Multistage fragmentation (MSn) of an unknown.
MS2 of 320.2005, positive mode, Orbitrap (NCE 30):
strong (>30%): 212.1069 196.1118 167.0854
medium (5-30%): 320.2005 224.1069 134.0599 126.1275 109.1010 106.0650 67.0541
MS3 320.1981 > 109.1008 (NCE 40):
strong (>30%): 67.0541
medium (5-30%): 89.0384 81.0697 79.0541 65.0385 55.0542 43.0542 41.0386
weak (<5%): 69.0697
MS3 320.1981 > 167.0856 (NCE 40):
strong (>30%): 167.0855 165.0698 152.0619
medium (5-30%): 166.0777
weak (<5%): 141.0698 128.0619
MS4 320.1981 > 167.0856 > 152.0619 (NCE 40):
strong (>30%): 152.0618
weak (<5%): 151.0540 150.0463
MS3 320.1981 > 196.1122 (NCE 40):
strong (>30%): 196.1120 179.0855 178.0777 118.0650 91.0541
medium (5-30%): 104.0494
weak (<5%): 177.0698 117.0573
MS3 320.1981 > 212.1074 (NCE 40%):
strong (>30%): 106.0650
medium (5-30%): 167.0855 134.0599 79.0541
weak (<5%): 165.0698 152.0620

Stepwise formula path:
C22H26NO+ -(C14H13NO)-> C8H13+
C22H26NO+ -(C9H15NO)-> C13H11+ -(CH3)-> C12H8+
C22H26NO+ -(C8H12O)-> C14H14N+
C22H26NO+ -(C8H12)-> C14H14NO+
1. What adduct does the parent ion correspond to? [M+H]+
2. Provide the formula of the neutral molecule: C22H25NO
3. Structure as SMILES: O=C(NCCC1=CCCCC1)C(c1ccccc1)c1ccccc1
4. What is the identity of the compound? N-[2-(1-cyclohexen-1-yl)ethyl]-2,2-diphenylacetamide
